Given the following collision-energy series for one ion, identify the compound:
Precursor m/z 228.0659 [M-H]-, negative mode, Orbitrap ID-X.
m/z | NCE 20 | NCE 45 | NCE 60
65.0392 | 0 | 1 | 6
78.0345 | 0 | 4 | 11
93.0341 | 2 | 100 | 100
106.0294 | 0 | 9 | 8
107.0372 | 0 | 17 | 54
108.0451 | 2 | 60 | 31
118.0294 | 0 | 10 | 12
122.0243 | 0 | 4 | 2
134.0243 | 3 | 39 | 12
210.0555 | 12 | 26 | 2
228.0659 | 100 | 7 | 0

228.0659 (C13H10NO3-) is most intense at low collision energy but is overtaken by 93.0341 (C6H5O-) at high collision energy.
{"fragments": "210.0555 C13H8NO2-, 134.0243 C7H4NO2-, 118.0294 C7H4NO-, 108.0451 C6H6NO-, 107.0372 C6H5NO-, 93.0341 C6H5O-, 78.0345 C5H4N-", "formula": "C13H11NO3", "smiles": "C(=O)(Nc1ccc(O)cc1)c1ccccc1O", "name": "osalmid"}
